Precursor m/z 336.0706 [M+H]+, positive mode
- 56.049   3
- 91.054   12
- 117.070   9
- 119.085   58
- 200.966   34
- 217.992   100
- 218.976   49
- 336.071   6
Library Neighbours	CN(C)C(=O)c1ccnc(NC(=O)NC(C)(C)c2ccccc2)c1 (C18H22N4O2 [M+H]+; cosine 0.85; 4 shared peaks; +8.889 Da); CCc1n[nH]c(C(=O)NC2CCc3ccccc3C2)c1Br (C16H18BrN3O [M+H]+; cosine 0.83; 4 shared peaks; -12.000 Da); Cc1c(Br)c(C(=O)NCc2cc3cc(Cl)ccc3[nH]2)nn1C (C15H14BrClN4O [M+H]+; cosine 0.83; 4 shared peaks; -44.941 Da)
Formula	C15H18BrN3O
Precursor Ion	C15H19BrN3O+
Diagnostic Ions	91.054 = benzyl/tropylium
Smiles	Cc1ccc(C(C)NC(=O)c2nn(C)c(C)c2Br)cc1
Name	4-bromo-1,5-dimethyl-N-[1-(4-methylphenyl)ethyl]-1H-pyrazole-3-carboxamide
Instrument	Orbitrap ID-X
Collision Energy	merged NCE 15/20/60
